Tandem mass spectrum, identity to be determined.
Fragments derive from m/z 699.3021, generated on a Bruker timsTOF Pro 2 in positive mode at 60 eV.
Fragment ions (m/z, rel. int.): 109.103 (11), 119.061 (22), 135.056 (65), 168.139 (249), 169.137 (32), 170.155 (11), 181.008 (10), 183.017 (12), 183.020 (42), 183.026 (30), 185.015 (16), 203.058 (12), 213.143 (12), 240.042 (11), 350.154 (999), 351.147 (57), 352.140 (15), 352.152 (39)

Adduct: [2M+H]+
Formula: C17H23N3O3S
Smiles: O=S(=O)(c1c[nH]c2ncccc12)N1CCOC2(CCCCCC2)C1
